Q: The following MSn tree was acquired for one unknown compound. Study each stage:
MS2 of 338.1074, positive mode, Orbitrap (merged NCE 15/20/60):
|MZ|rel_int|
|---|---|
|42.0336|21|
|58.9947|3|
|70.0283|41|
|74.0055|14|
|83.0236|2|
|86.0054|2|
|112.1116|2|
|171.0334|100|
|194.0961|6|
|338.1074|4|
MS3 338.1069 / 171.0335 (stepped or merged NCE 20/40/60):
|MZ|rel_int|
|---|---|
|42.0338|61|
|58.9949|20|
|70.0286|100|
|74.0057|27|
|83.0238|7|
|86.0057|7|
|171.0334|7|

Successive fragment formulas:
C17H16N5OS+, minus C12H9N gives C5H7N4OS+
1. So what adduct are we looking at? [M+H]+
2. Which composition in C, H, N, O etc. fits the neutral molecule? C17H15N5OS
3. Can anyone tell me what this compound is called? 1-(9H-carbazol-9-yl)-2-[(1-methyl-1H-tetrazol-5-yl)sulfanyl]propan-1-one
4. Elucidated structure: CC(Sc1nnnn1C)C(=O)n1c2ccccc2c2ccccc21
